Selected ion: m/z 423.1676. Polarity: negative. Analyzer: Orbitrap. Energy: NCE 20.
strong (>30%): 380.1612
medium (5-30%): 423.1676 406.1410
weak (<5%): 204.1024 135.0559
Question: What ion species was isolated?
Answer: [M-H]-
Question: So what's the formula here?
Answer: C22H24N4O5
Question: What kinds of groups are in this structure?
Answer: amide; lactam; imide; methoxy; urea; benzene ring
Question: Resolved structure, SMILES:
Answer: C1(C(=O)Nc2cccc(C(=O)NC(N)=O)c2)CCC(=O)N(C)C1c1ccc(OC)cc1
